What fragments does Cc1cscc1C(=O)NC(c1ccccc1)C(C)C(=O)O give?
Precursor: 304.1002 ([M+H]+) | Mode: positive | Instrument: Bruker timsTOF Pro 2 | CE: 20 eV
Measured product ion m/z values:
small peaks (0-5%): 163.076 [C10H11O2+]	99.027 [C5H7S+]	162.092 [C10H12NO+]	91.055 [C7H7+]	119.087 [C9H11+]
mid-size peaks (5-30%): 145.066 [C10H9O+]	107.050	106.066 [C7H8N+]	286.090 [C16H16NO2S+]
big peaks (30-100%): 125.006 [C6H5OS+]	142.033 [C6H8NOS+]	230.064 [C13H12NOS+]
CCS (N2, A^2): 253.5
